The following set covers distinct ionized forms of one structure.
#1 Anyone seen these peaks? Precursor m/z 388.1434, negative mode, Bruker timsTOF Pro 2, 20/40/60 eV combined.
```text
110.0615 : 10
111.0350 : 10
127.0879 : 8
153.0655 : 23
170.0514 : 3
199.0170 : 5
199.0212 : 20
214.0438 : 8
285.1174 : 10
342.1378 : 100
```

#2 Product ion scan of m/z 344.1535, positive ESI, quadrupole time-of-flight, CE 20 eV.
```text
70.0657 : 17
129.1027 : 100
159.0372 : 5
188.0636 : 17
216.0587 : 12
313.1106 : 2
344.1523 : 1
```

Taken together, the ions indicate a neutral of 343.1452 from 388.1434 as [M+HCOO]-; 343.1462 from 344.1535 as [M+H]+.
Question: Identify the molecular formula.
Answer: C14H19F2N5O3
Question: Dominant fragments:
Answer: from the [M+HCOO]- precursor, 342.1378 C14H18F2N5O3-; 285.1174 C12H15F2N4O2-; 153.0655 C7H9N2O2-; 111.0350 C5H4FN2-; 110.0615 C6H8NO-
Question: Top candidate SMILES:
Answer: CNC(=O)C1CCCN1C(=O)CNC(=O)c1cc(C(F)F)n(C)n1
